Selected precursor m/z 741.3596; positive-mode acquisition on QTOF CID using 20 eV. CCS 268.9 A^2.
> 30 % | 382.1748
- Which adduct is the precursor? [2M+Na]+
- Neutral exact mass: 359.1845
- Elemental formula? C19H25N3O4
- What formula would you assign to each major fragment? 382.1748 C19H25N3NaO4+
